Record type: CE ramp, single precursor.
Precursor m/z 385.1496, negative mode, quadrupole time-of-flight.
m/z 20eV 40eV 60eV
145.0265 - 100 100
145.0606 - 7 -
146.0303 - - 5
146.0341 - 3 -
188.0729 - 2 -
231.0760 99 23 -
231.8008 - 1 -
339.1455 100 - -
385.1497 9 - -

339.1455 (C16H18F3N4O-) rules the low-energy spectrum, and 145.0265 (C7H4F3-) rules the high-energy one.
Adduct: [M+HCOO]-
Formula: C16H19F3N4O
Smiles: CC(NC(=O)NCCc1ccnn1C)c1ccc(C(F)(F)F)cc1
Name: 3-[2-(1-methyl-1H-pyrazol-5-yl)ethyl]-1-[(1R)-1-[4-(trifluoromethyl)phenyl]ethyl]urea
